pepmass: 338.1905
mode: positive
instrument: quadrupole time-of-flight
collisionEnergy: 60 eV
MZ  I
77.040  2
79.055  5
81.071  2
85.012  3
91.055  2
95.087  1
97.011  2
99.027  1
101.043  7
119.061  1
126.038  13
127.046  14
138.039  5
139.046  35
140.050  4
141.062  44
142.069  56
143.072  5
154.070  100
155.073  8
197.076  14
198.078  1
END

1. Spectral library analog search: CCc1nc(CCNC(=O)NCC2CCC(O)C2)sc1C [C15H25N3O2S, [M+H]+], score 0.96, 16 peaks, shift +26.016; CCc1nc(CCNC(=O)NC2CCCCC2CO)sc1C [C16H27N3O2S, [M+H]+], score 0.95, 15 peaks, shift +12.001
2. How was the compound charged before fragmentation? [M+H]+
3. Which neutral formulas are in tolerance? C25H23N (+0.5 ppm), C12H22F3N7O (-1.7 ppm), C17H27N3O2S (+2.4 ppm), C12H28ClN7S (+5.0 ppm), C12H25F2N7S (-8.3 ppm); 30 CHNOPSFCl formulas within 10 ppm
4. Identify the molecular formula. C17H27N3O2S
5. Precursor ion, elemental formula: C17H28N3O2S+
6. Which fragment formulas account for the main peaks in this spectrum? 154.070 C8H12NS+; 142.069 C7H12NS+; 141.062 C7H11NS+
7. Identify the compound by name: 3-[2-(4-ethyl-5-methyl-1,3-thiazol-2-yl)ethyl]-1-(octahydro-1-benzofuran-4-yl)urea
8. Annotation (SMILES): CCc1nc(CCNC(=O)NC2CCCC3OCCC23)sc1C
